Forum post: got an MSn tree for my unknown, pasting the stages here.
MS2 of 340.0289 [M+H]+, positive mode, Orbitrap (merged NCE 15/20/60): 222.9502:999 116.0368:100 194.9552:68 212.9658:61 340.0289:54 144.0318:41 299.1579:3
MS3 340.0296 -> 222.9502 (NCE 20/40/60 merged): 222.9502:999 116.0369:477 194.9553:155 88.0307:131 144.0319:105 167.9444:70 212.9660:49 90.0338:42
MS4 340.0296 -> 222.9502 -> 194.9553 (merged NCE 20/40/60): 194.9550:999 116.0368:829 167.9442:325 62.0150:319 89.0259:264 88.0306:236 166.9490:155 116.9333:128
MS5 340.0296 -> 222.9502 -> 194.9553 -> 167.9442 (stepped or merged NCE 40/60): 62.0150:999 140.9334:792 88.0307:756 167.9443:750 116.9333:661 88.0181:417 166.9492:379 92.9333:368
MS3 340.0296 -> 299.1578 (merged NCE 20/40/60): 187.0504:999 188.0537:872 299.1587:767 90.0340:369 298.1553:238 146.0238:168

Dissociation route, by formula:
C13H15BrN3O3+ -(C5H11NO2)-> C8H4BrN2O+ -(CO)-> C7H4BrN2+ -(CHN)-> C6H3BrN+
Question: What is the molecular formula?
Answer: C13H14BrN3O3
Question: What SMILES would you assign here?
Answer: O=C(NCC1COCCO1)c1cnn2cccc(Br)c12
